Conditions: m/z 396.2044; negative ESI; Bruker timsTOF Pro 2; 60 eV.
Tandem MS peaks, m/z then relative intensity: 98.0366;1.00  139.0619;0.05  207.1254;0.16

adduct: [M-H]-
formula: C21H27N5O3
fragments: 207.1254 C10H15N4O-, 139.0619 C5H7N4O-, 98.0366 C3H4N3O-
smiles: Cn1c(C2C(C3CC3)CCN2C(=O)NCc2cccc3c2CCOC3)n[nH]c1=O
